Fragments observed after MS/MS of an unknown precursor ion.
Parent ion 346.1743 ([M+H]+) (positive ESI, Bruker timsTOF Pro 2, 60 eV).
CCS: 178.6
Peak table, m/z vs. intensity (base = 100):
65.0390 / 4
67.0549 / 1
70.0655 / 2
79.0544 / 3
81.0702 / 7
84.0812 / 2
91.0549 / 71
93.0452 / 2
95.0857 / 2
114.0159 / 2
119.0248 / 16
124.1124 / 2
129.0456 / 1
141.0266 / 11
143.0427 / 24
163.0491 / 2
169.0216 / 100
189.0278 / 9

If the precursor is [M+H]+, then M = 346.1743 - 1.0073 = 345.1670 Da.
The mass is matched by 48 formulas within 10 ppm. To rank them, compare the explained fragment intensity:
C17H26F2NO2P +0.3 ppm, 100%
C11H20FN9O3 -0.8 ppm, 100%
C16H22F3N3O2 +1.8 ppm, 100%
C14H19N9O2 +2.5 ppm, 100%
The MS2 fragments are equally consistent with C16H22F3N3O2 and with C14H19N9O2; C16H22F3N3O2 is the formula (+1.8 ppm, RDBE 6).
Proposed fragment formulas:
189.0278 C7H4F3N2O+, loss of C9H19NO
81.0702 C6H9+, loss of C10H14F3N3O2
65.0390 C5H5+, loss of C11H18F3N3O2
Likely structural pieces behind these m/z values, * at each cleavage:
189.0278 *C(=O)Nc1ccc(C(F)(F)F)nc1
Identified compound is 2-(hydroxymethyl)-2-(2-methylpropyl)-N-[6-(trifluoromethyl)pyridin-3-yl]pyrrolidine-1-carboxamide; C16H22F3N3O2; CC(C)CC1(CO)CCCN1C(=O)Nc1ccc(C(F)(F)F)nc1
